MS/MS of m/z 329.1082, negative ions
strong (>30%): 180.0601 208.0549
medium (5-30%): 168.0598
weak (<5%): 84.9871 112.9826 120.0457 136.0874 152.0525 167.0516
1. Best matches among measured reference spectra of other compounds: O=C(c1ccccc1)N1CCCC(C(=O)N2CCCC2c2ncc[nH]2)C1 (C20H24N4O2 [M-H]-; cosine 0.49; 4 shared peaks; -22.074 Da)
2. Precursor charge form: [M-H]-
3. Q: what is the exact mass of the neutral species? 330.1150
4. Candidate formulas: C10H17F3N4O5 (+1.1 ppm), C16H18N4O2S (+1.3 ppm), C15H23ClN2O2S (-4.2 ppm), C13H24F2O3S2 (+6.0 ppm), C9H23N4O5PS (+8.5 ppm); 67 CHNOPSFCl formulas within 10 ppm
5. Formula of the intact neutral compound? C16H18N4O2S
6. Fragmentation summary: 208.0549 C9H10N3OS-, 180.0601 C8H10N3S-, 168.0598 C7H10N3S-, 120.0457 C7H6NO-
7. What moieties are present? amide; imide; thioether; benzene ring
8. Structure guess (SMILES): O=C(CSc1nnc(C2CCCC2)[nH]1)NC(=O)c1ccccc1
9. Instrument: Bruker timsTOF Pro 2
10. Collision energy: stepped 20/40/60 eV
11. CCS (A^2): 180.1
